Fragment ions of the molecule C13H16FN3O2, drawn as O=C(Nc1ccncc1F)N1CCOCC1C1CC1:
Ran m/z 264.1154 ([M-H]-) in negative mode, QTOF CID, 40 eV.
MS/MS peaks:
111.0357	100	C5H4FN2-
124.0771	3	C7H10NO-
135.0186	3
137.0145	8
CCS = 172.2
